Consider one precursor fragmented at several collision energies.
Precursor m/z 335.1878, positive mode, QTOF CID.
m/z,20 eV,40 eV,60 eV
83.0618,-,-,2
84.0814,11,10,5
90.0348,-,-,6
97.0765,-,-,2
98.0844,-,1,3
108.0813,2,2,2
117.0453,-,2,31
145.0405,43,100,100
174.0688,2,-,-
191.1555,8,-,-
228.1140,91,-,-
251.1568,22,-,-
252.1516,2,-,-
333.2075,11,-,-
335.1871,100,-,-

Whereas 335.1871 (C20H23N4O+) is the most intense fragment under gentle conditions, 145.0405 (C8H5N2O+) prevails under harsh ones.
- Adduct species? [M+H]+
- MS2 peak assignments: 228.1140 C13H14N3O+, 145.0405 C8H5N2O+, 117.0453 C7H5N2+, 84.0814 C5H10N+
- Formula: C20H22N4O
- Annotated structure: CN(c1ccccc1)C1CCN(C(=O)c2c[nH]c3cccnc23)CC1
